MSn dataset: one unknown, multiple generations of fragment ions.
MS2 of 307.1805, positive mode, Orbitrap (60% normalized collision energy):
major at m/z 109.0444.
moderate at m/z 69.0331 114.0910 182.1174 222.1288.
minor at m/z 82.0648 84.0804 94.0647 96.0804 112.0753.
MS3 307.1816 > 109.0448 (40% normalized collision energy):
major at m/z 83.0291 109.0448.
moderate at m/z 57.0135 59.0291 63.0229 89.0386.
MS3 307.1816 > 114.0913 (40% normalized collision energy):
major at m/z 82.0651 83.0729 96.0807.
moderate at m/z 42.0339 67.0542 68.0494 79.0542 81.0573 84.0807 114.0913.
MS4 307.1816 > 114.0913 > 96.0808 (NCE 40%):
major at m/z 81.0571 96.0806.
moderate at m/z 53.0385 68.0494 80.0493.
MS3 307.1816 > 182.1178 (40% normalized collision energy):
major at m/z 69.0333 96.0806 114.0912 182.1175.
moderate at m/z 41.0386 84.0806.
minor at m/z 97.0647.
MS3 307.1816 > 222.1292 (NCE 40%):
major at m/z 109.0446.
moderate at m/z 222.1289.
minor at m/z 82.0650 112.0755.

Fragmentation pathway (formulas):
C17H24FN2O2+ -(C10H18N2O2)-> C7H6F+
C17H24FN2O2+ -(C11H12FNO)-> C6H12NO+ -(H2O)-> C6H10N+
C17H24FN2O2+ -(C7H8FN)-> C10H16NO2+
C17H24FN2O2+ -(C4H7NO)-> C13H17FNO+
Question: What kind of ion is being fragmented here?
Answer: [M+H]+
Question: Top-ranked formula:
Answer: C17H23FN2O2
Question: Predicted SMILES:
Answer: O=C(NC1CN(Cc2cccc(F)c2)CCC1CO)C1CC1
